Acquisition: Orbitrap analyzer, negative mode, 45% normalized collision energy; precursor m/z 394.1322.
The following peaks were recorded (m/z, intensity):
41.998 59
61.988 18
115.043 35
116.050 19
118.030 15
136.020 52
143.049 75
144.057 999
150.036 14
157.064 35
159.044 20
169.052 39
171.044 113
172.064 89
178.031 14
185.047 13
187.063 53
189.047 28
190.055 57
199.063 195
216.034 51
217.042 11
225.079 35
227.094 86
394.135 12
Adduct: [M-H]-
Neutral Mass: 395.1394
Precursor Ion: C20H17FN5O3-
Fragments: 227.094 C12H11N4O-, 199.063 C10H7N4O-, 171.044 C9H5N3O-, 144.057 C8H6N3-, 143.049 C8H5N3-
Formula: C20H18FN5O3
Rdbe: 14
Groups: amide, methoxy, benzene ring, pyridine, pyrazole, aryl fluoride
Smiles: COc1ccc(C2=NOC(CNC(=O)c3cn[nH]c3-c3ccncc3)C2)cc1F
